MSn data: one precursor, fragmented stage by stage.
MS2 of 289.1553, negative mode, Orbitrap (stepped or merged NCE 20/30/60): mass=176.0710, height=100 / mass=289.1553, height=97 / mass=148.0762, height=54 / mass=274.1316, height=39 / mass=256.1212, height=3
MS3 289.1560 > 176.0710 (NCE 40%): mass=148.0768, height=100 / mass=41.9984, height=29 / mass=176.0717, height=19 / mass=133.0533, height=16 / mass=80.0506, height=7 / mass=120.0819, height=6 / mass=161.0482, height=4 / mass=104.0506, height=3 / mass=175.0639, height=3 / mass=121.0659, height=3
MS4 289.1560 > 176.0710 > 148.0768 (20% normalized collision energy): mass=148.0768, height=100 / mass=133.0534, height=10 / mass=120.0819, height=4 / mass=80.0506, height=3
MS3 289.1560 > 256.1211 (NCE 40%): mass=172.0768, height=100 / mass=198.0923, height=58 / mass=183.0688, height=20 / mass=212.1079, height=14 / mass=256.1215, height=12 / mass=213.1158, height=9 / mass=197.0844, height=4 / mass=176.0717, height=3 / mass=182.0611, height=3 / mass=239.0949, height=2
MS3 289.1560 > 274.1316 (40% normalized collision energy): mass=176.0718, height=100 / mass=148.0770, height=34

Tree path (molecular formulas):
C16H21N2O3- -(C6H11NO)-> C10H10NO2- -(CO)-> C9H10NO-
C16H21N2O3- -(CH5O)-> C15H16N2O2-
C16H21N2O3- -(CH3)-> C15H18N2O3-
Q: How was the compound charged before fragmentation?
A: [M-H]-
Q: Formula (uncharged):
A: C16H22N2O3
Q: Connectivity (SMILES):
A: COc1cc(C)c(NC(=O)C2CCCC(=O)N2)c(C)c1C
